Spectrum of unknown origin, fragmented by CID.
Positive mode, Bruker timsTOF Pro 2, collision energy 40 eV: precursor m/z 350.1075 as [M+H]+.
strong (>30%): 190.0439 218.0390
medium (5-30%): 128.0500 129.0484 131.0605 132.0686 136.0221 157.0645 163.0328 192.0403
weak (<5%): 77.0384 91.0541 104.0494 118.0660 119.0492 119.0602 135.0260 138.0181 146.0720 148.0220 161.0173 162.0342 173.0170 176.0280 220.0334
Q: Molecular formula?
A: C18H15N5OS
Q: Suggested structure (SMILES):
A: Cc1ccc(-c2noc(CSc3nncn3-c3ccccc3)n2)cc1
